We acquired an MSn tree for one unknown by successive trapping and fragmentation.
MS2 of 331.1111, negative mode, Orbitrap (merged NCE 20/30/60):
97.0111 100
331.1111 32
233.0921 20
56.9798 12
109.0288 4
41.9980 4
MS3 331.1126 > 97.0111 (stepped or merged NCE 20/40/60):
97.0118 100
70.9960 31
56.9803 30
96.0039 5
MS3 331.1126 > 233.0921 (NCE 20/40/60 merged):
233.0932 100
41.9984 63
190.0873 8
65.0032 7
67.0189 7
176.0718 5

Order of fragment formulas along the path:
C17H19N2O3S- -(C12H14N2O3)-> C5H5S-
C17H19N2O3S- -(C5H6S)-> C12H13N2O3-
Q: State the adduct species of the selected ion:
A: [M-H]-
Q: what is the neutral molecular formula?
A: C17H20N2O3S
Q: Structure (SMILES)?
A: Cc1csc(C(=O)NCC2CCN(C(=O)c3ccoc3)CC2)c1
